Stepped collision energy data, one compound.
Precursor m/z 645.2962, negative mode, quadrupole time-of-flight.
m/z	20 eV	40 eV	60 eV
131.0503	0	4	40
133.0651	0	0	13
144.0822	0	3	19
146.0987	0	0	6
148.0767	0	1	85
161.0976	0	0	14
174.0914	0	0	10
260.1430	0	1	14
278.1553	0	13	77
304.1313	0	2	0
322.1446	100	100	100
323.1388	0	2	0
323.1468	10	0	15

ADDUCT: [2M-H]-
FRAGMENTS: 322.1446 C20H20NO3-, 278.1553 C19H20NO-, 148.0767 C9H10NO-, 144.0822 C10H10N-, 133.0651 C9H9O-, 131.0503 C9H7O-
FORMULA: C20H21NO3
SMILES: CCC1c2ccccc2CN1C(=O)CCc1ccccc1C(=O)O
